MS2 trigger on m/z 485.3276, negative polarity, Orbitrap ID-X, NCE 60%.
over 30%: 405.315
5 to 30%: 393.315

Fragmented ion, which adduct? [M-H]-
Uncharged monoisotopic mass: 486.3345
Formulas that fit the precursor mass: C21H48F2N6S2 (-0.2 ppm), C30H46O5 (+0.7 ppm), C20H44F2N6O5 (+1.5 ppm); 35 CHNOPSFCl formulas within 5 ppm
Deduce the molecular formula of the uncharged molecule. C30H46O5
Key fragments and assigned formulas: 405.315 C29H41O-; 393.315 C28H41O-
Which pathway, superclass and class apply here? Terpenoids; Triterpenoids; Oleanane triterpenoids
Structure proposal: CC1(C)CCC2(C(=O)O)C(O)CC3(C)C(=CCC4C5(C)CCC(O)C(C)(C=O)C5CCC43C)C2C1
What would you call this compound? Quillaic acid
Most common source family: Quillajaceae
